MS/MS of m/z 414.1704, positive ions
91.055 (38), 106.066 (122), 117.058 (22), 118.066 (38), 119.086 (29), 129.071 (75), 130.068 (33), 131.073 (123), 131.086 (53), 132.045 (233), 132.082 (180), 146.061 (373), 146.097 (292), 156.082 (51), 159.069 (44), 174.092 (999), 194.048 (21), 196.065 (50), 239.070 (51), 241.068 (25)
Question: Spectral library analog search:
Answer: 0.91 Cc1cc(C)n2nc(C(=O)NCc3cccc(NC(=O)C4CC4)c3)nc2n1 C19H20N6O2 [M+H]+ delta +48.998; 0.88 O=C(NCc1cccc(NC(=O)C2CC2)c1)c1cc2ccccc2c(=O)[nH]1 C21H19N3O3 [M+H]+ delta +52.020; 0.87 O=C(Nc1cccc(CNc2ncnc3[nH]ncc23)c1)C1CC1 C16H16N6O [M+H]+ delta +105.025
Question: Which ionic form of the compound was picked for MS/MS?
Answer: [M+H]+
Question: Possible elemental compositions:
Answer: C21H24ClN5O2 (+3.1 ppm), C17H28N5O3PS (-4.7 ppm), C20H28ClNO6 (+6.3 ppm), C16H27N7O2S2 (-8.8 ppm); 127 CHNOPSFCl formulas within 10 ppm
Question: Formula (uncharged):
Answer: C21H24ClN5O2
Question: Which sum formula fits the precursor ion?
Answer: C21H25ClN5O2+
Question: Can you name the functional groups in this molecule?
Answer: amide, benzene ring, piperidine, pyrimidine, aryl chloride
Question: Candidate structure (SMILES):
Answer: O=C(NCc1cccc(NC(=O)C2CC2)c1)c1nc(N2CCCCC2)ncc1Cl
Question: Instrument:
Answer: Bruker timsTOF Pro 2
Question: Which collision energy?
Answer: 40 eV
Question: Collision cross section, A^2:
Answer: 196.7
